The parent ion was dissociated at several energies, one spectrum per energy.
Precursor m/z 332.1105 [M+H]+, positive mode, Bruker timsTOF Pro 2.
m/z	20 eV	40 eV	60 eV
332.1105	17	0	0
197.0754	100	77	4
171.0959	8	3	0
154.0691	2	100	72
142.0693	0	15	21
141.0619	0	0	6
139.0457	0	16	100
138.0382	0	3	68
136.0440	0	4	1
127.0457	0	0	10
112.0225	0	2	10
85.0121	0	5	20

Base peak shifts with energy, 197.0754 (C9H13N2OS+) first, then 139.0457 (C7H9NS+) at the top of the ramp.
Write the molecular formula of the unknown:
C13H21N3O3S2
Enter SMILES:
C(=O)(NCCc1csc(C(C)C)n1)NC1CCS(=O)(=O)C1
